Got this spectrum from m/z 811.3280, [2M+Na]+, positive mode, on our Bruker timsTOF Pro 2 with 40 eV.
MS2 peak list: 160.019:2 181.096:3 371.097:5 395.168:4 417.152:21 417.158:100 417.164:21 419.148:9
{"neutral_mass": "394.1675", "precursor_ion": "C36H52N8NaO8S2+", "fragments": "181.096 C9H13N2O2+", "formula": "C18H26N4O4S", "rdbe": "8", "groups": "lactam; sulfonamide; urea; benzene ring; piperidine", "smiles": "CNS(=O)(=O)Cc1ccc(CNC(=O)N2CCCC3C(=O)N(C)CC32)cc1"}
